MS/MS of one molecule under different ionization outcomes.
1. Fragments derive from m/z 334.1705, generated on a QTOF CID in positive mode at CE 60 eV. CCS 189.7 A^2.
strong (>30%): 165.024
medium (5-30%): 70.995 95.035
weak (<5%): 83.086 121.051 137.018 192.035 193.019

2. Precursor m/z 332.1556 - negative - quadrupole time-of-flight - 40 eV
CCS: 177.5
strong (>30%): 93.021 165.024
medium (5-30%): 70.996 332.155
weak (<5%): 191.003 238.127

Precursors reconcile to 333.1632 from 334.1705 as [M+H]+; 333.1629 from 332.1556 as [M-H]-.
Provide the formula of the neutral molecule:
C16H23N5OS
Peak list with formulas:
from the [M-H]- precursor, 191.003 C7H3N4OS-, 165.024 C6H5N4S-
In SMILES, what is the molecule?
CCC1CCC(CNC(=O)Cc2csc(-c3nnc[nH]3)n2)CC1
